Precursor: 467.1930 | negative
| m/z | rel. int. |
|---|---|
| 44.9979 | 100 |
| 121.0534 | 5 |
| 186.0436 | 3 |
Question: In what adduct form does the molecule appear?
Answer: [M+HCOO]-
Question: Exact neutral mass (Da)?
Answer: 422.1954
Question: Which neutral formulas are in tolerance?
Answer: C23H26N4O4 (-1.4 ppm), C18H26F4N4O3 (+1.6 ppm), C23H29ClF2N2O (+2.7 ppm), C16H32F2O10 (-3.7 ppm), C23H31FO4S (+4.9 ppm); 65 CHNOPSFCl formulas within 5 ppm
Question: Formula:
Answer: C23H26N4O4
Question: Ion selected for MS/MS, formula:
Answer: C24H27N4O6-
Question: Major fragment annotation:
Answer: 121.0534 C7H7NO-
Question: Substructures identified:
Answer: methoxy, urea, benzene ring
Question: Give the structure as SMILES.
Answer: Cc1ccc(OC)c(NC(=O)NCCn2nc(-c3ccc(OCC)cc3)ccc2=O)c1
Question: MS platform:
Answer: Orbitrap ID-X
Question: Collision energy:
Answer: 60% (normalized)
